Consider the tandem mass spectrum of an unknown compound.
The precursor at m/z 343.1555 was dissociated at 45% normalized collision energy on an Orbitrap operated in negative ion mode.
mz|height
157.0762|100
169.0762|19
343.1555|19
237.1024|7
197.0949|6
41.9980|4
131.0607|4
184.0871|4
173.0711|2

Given [M-H]-, one obtains M = 343.1555 + 1.0073 = 344.1628 Da.
The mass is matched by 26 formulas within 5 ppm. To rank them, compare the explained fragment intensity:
C11H18F2N10O -1.6 ppm, 100%
C21H20N4O -2.7 ppm, 100%
C16H20F4N4 +1.1 ppm, 90%
C14H17FN10 +1.8 ppm, 90%
C14H25N4O4P +4.2 ppm, 84%
Parsimony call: C21H20N4O (-2.7 ppm, RDBE 14) beats C11H18F2N10O, which covers the fragments equally but needs more heteroatom kinds.
Can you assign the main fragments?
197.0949 C12H11N3-, loss of C9H8NO
184.0871 C11H10N3-, loss of C10H9NO
169.0762 C11H9N2-, loss of C10H10N2O
157.0762 C10H9N2-, loss of C11H10N2O
131.0607 C8H7N2-, loss of C13H12N2O
41.9980 CNO-, loss of C20H19N3; cyanate
Give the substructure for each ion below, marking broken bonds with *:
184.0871 *N1CCCC1c1nc2ccccc2[nH]1
169.0762 *CCCC(*)c1nc2ccccc2[nH]1
157.0762 *CCC(*)c1nc2ccccc2[nH]1
131.0607 *C(*)c1nc2ccccc2[nH]1
Structure: Cn1cc(C(=O)N2CCCC2c2nc3ccccc3[nH]2)c2ccccc21 (C21H20N4O).
